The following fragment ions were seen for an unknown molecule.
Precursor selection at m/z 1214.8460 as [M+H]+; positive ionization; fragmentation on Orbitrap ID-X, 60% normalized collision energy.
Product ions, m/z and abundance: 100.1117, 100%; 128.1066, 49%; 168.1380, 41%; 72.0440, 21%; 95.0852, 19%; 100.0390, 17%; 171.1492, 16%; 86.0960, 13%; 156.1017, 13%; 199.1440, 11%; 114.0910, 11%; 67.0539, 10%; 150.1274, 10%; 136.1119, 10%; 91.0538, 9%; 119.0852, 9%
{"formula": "C63H111N11O12", "smiles": "CC(CC=CC=C)C(O)C1C(=O)NC(CC)C(=O)N(C)CC(=O)N(C)C(CC(C)C)C(=O)NC(C(C)C)C(=O)N(C)C(CC(C)C)C(=O)NC(C)C(=O)NC(C)C(=O)N(C)C(CC(C)C)C(=O)N(C)C(CC(C)C)C(=O)N(C)C(C(C)C)C(=O)N1C", "name": "Voclosporin"}
